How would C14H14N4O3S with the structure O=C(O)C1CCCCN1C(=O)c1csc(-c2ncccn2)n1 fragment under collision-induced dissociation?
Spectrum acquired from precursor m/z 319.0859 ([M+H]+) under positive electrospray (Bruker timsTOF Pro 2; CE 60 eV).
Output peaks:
mz 190.010 intens 523
mz 162.013 intens 999 C7H4N3S+
mz 135.002 intens 80 C6H3N2S+
mz 123.002 intens 502 C5H3N2S+
mz 118.041 intens 53
mz 107.990 intens 26
mz 79.029 intens 225 C4H3N2+
